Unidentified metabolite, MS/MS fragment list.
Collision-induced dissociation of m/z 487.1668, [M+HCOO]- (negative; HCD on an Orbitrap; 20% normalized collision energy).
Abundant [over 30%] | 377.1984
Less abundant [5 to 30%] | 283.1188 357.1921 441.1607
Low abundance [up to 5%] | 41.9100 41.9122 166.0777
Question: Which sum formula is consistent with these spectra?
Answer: C19H27FN4O5S
Question: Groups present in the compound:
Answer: amide, aniline nitrogen, sulfonamide, carbamate, benzene ring, piperidine, aryl fluoride
Question: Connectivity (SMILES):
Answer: CN1c2cc(F)c(NC(=O)C3CCCN(C(=O)OC(C)(C)C)C3)cc2N(C)S1(=O)=O
